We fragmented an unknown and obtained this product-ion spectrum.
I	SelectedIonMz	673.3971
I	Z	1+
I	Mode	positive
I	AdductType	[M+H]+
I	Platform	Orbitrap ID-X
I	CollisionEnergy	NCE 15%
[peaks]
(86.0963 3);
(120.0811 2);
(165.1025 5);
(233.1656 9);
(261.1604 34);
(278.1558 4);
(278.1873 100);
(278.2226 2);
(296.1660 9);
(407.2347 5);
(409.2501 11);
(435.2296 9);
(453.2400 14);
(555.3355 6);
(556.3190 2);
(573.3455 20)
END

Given [M+H]+, one obtains M = 673.3971 - 1.0073 = 672.3898 Da.
formula_candidates=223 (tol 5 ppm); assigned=C39H52N4O6; error=+1.7 ppm; rdbe=16
Which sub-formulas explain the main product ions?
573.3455 C34H45N4O4+, loss of a Boc group, as isobutene + CO2 (C5H8O2)
453.2400 C26H33N2O5+, loss of C13H20N2O
409.2501 C25H33N2O3+, loss of C14H20N2O3
278.1873 C15H24N3O2+, loss of C24H29NO4
261.1604 C15H21N2O2+, loss of C24H32N2O4
Each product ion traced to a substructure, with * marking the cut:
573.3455 *NC(Cc1ccccc1)C(O)CC(Cc1ccccc1)C(=O)NC(CC(C)C)C(=O)NC(Cc1ccccc1)C(N)=O
278.1873 *NC(CC(C)C)C(=O)NC(Cc1ccccc1)C(N)=O
261.1604 *C(CC(C)C)C(=O)NC(Cc1ccccc1)C(N)=O
Compound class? Hybrid peptides
These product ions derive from CC(C)CC(NC(=O)C(Cc1ccccc1)CC(O)C(Cc1ccccc1)NC(=O)OC(C)(C)C)C(=O)NC(Cc1ccccc1)C(N)=O, molecular formula C39H52N4O6.
